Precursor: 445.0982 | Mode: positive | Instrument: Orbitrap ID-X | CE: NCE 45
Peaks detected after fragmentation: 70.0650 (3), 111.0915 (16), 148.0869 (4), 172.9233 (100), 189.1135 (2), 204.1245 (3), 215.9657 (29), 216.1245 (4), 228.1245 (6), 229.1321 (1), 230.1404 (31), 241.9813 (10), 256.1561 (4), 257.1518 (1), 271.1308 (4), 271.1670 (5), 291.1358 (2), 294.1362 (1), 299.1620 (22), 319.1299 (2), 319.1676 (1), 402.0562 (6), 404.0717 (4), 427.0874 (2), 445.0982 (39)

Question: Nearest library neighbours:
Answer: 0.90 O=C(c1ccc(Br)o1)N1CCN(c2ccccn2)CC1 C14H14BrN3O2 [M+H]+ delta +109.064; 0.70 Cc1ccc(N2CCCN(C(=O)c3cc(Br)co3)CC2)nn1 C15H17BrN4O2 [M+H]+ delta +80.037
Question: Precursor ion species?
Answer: [M+H]+
Question: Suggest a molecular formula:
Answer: C19H21BrN6O2
Question: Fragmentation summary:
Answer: 230.1404 C12H16N5+; 215.9657 C7H7BrNO2+; 172.9233 C5H2BrO2+
Question: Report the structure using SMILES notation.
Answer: Cc1nn(-c2ccc(N3CCN(C(=O)c4ccc(Br)o4)CC3)nn2)c(C)c1C
